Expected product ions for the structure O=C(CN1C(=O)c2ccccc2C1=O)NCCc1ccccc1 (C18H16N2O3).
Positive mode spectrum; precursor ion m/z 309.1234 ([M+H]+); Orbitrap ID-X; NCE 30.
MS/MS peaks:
**S above 30% of base peak** 105.0695 [C8H9+], 160.0392 [C9H6NO2+]
**M 5-30%** 122.0961 [C8H12N+]
**W below 5%** 309.1244 [C18H17N2O3+]
